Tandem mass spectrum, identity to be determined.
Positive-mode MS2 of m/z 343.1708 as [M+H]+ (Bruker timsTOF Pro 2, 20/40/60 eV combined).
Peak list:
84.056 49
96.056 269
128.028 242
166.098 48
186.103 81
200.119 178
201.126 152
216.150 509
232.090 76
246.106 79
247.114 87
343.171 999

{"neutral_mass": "342.1627", "precursor_ion": "C17H23N6S+", "fragments": "247.114 C13H17N3S+, 246.106 C13H16N3S+, 232.090 C12H14N3S+, 216.150 C13H18N3+, 201.126 C12H15N3+, 200.119 C12H14N3+, 128.028 C4H6N3S+, 96.056 C4H6N3+", "formula": "C17H22N6S", "rdbe": "10", "groups": "thioether, benzene ring", "smiles": "Cn1ncnc1CSc1nnc(-c2ccc(C(C)(C)C)cc2)n1C"}
